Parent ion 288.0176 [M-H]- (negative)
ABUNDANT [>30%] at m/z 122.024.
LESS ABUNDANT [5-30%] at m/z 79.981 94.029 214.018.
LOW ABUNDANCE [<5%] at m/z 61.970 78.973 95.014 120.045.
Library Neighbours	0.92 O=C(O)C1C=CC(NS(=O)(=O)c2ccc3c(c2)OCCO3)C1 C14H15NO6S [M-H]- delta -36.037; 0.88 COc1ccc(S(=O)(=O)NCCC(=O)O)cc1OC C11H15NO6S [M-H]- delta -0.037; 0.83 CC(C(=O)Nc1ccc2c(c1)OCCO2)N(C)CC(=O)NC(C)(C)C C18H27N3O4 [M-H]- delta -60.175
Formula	C10H11NO7S
Smiles	O=C(O)CONS(=O)(=O)c1ccc2c(c1)OCCO2
Instrument	Orbitrap ID-X
Collision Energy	60% (normalized)
